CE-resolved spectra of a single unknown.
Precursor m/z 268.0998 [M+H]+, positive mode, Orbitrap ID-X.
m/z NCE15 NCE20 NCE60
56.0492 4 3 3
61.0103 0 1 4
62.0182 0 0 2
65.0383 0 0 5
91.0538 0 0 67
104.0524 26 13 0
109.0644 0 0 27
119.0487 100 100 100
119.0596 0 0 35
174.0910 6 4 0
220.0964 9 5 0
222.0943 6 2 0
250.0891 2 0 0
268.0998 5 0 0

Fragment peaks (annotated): 119.0487 C8H7O+, 104.0524 C4H10NS+, 91.0538 C7H7+
Give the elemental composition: C13H17NO3S
Structure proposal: c1cc(C(=O)NC(CCSC)C(=O)O)ccc1C
